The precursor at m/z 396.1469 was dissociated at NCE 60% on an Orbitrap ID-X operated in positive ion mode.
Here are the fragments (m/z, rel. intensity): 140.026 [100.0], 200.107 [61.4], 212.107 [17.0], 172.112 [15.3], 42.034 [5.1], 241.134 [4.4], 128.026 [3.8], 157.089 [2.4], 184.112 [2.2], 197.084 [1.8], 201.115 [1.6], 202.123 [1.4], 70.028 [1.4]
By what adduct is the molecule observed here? [M+H]+
Neutral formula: C22H22ClN3O2
Structure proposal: Cc1ccc2c(c1)c(=O)c1c(n2C)CCN(CC(=O)Nc2ccccc2Cl)C1
Common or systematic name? N-(2-CHLOROPHENYL)-2-{5,8-DIMETHYL-10-OXO-1H,2H,3H,4H,5H,10H-BENZO[B]1,6-NAPHTHYRIDIN-2-YL}ACETAMIDE
